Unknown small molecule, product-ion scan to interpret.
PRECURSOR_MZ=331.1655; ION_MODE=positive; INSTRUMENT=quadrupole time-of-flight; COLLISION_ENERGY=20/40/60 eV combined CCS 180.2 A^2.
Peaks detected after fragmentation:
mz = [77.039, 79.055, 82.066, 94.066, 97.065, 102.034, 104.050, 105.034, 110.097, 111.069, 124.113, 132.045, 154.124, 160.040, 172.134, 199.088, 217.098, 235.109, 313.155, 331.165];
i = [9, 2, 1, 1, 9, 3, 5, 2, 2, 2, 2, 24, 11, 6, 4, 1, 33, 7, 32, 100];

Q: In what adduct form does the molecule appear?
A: [M+H]+
Q: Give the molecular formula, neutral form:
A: C18H22N2O4
Q: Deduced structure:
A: CC1CN(C(=O)Cc2noc3ccccc23)CC2(CCOCC2)O1
